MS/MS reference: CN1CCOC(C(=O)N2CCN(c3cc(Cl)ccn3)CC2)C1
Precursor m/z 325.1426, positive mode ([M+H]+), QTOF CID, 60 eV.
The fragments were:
70.0657: 62 <C4H8N+>; 72.0813: 28 <C4H10N+>; 82.0658: 3 <C5H8N+>; 85.0524: 6; 100.0762: 100 <C5H10NO+>; 111.9951: 11 <C5H3ClN+>; 128.0262: 3; 129.0216: 2 <C5H6ClN2+>; 153.0224: 6 <C7H6ClN2+>; 155.0372: 35 <C7H8ClN2+>; 181.0524: 4 <C9H10ClN2+>
